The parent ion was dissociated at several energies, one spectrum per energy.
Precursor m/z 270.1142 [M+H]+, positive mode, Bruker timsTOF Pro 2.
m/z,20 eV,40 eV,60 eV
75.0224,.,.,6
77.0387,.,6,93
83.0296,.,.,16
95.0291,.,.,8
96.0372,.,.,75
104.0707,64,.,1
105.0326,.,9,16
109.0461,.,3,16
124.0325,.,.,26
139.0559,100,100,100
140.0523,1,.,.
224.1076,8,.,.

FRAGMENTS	139.0559 C8H8FO+; 124.0325 C7H5FO+; 109.0461 C7H6F+; 104.0707 C4H10NO2+; 96.0372 C6H5F+; 83.0296 C5H4F+; 77.0387 C6H5+
FORMULA	C13H16FNO4
NAME	2-[2-(3-fluoro-4-methoxyphenyl)acetamido]butanoic acid
SMILES	CCC(NC(=O)Cc1ccc(OC)c(F)c1)C(=O)O
